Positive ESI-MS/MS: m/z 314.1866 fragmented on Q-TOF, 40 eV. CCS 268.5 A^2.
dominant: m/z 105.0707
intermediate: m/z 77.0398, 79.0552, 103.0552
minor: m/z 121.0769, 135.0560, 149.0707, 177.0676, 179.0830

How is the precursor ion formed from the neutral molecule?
[M+H]+
Neutral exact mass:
313.1790
Suggest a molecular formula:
C18H23N3O2
Detected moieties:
amide, benzene ring, pyrazole
Suggested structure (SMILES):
Cc1cccc(CN(C)C(=O)c2n[nH]c3c2CC(C)OC3C)c1
